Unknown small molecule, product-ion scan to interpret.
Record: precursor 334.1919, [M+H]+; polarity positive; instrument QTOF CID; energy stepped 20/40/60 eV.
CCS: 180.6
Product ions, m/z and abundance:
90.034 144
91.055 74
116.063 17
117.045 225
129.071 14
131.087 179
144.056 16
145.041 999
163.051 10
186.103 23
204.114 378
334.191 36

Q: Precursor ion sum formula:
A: C21H24N3O+
Q: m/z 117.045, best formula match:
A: C7H5N2+
Q: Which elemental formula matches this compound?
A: C21H23N3O
Q: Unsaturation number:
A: 12
Q: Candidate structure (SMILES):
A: N(CCC)(C(=O)c1cccc2cn[nH]c12)C1CCc2ccccc2C1
